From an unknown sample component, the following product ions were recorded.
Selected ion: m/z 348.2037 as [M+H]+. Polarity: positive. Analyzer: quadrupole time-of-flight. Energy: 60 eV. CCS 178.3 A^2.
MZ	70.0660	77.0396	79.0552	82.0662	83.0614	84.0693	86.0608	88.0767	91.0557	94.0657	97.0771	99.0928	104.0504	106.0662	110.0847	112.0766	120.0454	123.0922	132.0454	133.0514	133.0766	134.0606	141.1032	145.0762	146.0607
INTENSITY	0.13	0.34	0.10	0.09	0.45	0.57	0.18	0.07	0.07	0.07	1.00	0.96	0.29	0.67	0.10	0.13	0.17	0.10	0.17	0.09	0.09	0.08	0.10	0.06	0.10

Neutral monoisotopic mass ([M+H]+): 348.2037 - 1.0073 = 347.1964 Da
Taking C17H25N5O3 from the 24 candidates at 10 ppm (+2.0 ppm error, RDBE 8).
Peak-by-peak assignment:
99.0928 C5H11N2+, loss of C12H15N3O3
97.0771 C5H9N2+, loss of C12H17N3O3
84.0693 C4H8N2+, loss of C13H18N3O3
83.0614 C4H7N2+, loss of C13H19N3O3
77.0396 C6H5+, loss of C11H21N5O3; phenyl
Fragment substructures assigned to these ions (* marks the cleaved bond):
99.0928 *CN1CCN(*)CC1
97.0771 *CN1CCN(*)CC1
84.0693 *N1CCN(*)CC1
83.0614 *N1CCN(*)CC1
Conclusion: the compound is CCOCC(O)CN1CCN(C(=O)Cn2nnc3ccccc32)CC1, formula C17H25N5O3.
